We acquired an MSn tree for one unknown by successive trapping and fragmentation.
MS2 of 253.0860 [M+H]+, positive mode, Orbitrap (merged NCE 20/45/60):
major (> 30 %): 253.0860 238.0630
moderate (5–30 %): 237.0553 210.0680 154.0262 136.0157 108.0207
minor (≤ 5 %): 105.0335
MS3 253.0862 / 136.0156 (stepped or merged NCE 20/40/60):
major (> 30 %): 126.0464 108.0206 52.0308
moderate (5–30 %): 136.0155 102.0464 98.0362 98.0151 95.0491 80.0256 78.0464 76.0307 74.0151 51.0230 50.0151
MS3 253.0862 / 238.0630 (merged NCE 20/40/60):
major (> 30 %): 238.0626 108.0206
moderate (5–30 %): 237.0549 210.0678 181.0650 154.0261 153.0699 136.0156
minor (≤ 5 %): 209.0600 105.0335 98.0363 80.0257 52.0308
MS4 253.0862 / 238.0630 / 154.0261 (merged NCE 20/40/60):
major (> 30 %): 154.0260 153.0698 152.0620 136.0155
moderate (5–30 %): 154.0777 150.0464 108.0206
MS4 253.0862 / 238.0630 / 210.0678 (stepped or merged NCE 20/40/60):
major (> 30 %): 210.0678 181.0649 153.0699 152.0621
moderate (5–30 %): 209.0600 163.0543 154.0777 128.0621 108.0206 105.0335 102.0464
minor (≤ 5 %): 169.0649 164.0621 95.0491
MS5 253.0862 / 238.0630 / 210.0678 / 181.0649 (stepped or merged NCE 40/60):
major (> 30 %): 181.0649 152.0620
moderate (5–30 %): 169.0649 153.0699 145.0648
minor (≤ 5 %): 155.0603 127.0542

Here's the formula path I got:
C16H13O3+, minus CH3 gives C15H10O3+, minus CO gives C14H10O2+, minus CHO gives C13H9O+
Empirical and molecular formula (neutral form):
C16H12O3
What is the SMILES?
COc1cccc2oc(-c3ccccc3)cc(=O)c12
So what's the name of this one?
5-Methoxyflavone
